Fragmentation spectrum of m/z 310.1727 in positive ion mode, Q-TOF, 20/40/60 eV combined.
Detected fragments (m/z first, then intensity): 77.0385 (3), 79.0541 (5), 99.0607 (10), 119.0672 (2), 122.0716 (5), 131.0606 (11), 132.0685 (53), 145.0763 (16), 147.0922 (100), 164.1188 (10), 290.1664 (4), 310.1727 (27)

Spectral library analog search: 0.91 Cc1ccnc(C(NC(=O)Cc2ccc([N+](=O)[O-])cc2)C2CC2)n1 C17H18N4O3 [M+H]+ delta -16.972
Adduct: [M+H]+
Formulas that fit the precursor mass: C16H21F2N3O (+0.5 ppm), C15H26ClF2NO (-5.4 ppm), C11H24FN5O2S (+6.3 ppm), C10H24ClN7O2 (-8.3 ppm), C15H29Cl2NO (+9.1 ppm); 19 CHNOPSFCl formulas within 10 ppm
Formula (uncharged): C16H21F2N3O
Annotated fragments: 164.1188 C9H14N3+, 147.0922 C9H11N2+, 145.0763 C9H9N2+, 132.0685 C8H8N2+, 131.0606 C8H7N2+, 122.0716 C6H8N3+, 99.0607 C6H8F+, 79.0541 C6H7+
What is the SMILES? FC1(F)CCC(C(=O)NC(c2nccc(C)n2)C2CC2)CC1
